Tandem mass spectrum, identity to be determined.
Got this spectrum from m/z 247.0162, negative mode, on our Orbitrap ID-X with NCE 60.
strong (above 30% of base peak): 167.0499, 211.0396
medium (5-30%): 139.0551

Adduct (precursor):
[M+Cl]-
What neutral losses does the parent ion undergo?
ClH (hydrogen chloride) to 211.0396
Elemental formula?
C13H8O3
NPClassifier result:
Shikimates and Phenylpropanoids / Coumarins
Assigned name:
urolithin B
SMILES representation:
O=c1oc2cc(O)ccc2c2ccccc12
